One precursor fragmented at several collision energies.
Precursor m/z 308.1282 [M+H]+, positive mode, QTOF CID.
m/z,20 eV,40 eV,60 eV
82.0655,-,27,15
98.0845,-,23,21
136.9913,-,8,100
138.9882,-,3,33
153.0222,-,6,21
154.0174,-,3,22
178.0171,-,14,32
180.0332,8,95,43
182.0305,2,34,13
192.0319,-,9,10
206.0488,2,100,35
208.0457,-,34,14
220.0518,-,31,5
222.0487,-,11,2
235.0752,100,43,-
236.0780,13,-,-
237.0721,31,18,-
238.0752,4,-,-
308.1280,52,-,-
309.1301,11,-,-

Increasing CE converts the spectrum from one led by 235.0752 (C11H12ClN4+) to one led by 136.9913 (C6H2ClN2+).
Fragments: 235.0752 C11H12ClN4+, 206.0488 C10H9ClN3+, 180.0332 C8H7ClN3+, 178.0171 C8H5ClN3+, 154.0174 C6H5ClN3+, 153.0222 C7H6ClN2+, 136.9913 C6H2ClN2+, 98.0845 C5H10N2+
Formula: C14H18ClN5O
Smiles: CCNC(=O)CN1CCN(c2ncc(C#N)cc2Cl)CC1
Name: 2-[4-(3-chloro-5-cyanopyridin-2-yl)piperazin-1-yl]-N-ethylacetamide
